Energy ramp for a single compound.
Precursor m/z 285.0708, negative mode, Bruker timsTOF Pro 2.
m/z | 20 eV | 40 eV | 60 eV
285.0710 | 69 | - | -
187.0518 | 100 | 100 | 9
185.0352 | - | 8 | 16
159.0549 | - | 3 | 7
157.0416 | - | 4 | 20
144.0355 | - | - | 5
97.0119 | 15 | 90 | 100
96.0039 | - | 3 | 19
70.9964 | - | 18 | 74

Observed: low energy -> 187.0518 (C10H7N2O2-) base peak; high energy -> 97.0119 (C5H5S-) base peak.
1. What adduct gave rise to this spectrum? [M-H]-
2. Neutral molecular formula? C15H14N2O2S
3. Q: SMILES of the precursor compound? c12cc(NC(=O)c3sccc3C)ccc1NC(=O)CC2
4. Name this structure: 3-methyl-N-(2-oxo-1,2,3,4-tetrahydroquinolin-6-yl)thiophene-2-carboxamide
